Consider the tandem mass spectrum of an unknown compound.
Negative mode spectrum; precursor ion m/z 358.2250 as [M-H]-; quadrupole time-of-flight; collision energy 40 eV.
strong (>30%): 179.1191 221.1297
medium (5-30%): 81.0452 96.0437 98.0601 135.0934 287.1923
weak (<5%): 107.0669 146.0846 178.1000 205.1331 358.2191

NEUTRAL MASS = 359.2321
PRECURSOR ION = C19H28N5O2-
FRAGMENTS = 221.1297 C12H17N2O2-; 179.1191 C10H15N2O-; 135.0934 C8H11N2-; 98.0601 C5H8NO-; 81.0452 C4H5N2-
FORMULA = C19H29N5O2
RDBE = 8
GROUPS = amide, lactam, tertiary amine, pyrazole
SMILES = C1(c2ccnn2C)C(C(=O)NCC2=CCN(C)CC2)CCC(=O)N1CC
